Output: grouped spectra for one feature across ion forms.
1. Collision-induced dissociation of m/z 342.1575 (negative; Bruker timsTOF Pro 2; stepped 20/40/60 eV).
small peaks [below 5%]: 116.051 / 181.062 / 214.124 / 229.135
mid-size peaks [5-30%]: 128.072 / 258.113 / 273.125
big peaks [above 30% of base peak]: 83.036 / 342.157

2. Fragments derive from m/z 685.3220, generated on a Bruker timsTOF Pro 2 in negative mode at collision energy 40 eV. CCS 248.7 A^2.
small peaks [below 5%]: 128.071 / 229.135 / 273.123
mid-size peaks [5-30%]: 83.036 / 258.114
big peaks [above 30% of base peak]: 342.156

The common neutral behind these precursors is 343.1648 from 342.1575 as [M-H]-; 343.1646 from 685.3220 as [2M-H]-.
{"formula": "C17H21N5O3", "fragments": "from the [M-H]- precursor, 258.113 C15H16NO3-, 128.072 C6H10NO2-, 116.051 C8H6N-, 83.036 C2H3N4-", "smiles": "Cc1nnnn1C(Cc1ccccc1)C(=O)N1CCCC(C(=O)O)C1"}
